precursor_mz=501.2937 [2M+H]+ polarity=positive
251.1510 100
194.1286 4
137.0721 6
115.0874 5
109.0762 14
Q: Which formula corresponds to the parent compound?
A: C12H18N4O2
Q: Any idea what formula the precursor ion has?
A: C24H37N8O4+
Q: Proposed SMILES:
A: C1C(=O)N(C)CCN1C(=O)Cc1c(C)n[nH]c1C
Q: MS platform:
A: Bruker timsTOF Pro 2
Q: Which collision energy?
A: 40 eV
Q: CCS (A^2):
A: 208.6
